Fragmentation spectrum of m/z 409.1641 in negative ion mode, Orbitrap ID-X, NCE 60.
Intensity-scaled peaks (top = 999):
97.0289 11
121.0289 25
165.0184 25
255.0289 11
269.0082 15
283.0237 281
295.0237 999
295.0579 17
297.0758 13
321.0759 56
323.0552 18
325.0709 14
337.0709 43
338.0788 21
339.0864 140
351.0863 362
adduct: [M-H]-
formula: C24H26O6
smiles: COc1c(O)cc2oc3cc(O)c4c(c3c(=O)c2c1CC=C(C)C)OC(C)(C)CC4
name: 1-Isomangostin
